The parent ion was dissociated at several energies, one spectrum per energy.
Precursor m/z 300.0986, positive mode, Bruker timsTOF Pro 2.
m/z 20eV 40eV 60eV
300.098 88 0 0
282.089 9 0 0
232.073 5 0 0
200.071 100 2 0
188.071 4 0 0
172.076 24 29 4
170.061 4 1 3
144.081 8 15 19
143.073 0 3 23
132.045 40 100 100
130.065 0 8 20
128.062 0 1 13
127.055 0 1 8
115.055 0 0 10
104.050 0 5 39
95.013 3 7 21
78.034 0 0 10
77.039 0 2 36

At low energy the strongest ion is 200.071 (C12H10NO2+), but at high energy 132.045 (C8H6NO+) outgrows it.
Q: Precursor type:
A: [M+H]+
Q: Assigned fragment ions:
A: 200.071 C12H10NO2+; 172.076 C11H10NO+; 144.081 C10H10N+; 143.073 C10H9N+; 132.045 C8H6NO+; 130.065 C9H8N+; 104.050 C7H6N+; 95.013 C5H3O2+
Q: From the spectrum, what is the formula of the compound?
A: C15H13N3O4
Q: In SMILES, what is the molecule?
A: O=C(Nc1cccc(CN2C(=O)CNC2=O)c1)c1ccco1
